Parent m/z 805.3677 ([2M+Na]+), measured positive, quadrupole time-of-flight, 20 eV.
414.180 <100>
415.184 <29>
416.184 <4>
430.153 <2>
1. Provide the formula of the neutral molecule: C23H25N3O3
2. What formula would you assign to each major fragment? 414.180 C23H25N3NaO3+
